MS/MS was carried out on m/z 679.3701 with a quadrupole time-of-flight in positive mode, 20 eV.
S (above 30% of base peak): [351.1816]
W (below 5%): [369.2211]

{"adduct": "[2M+Na]+", "formula": "C18H24N4O2"}
